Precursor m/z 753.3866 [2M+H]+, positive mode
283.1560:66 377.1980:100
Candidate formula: C22H24N4O2. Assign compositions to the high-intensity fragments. 377.1980 C22H25N4O2+; 283.1560 C16H19N4O+. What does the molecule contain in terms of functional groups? lactam, aniline nitrogen, benzene ring, pyrazole. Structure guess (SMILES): Cc1c(COc2ccccc2)cccc1NC1CCN(c2cnn(C)c2)C1=O. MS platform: Bruker timsTOF Pro 2. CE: 20 eV. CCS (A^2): 272.0.
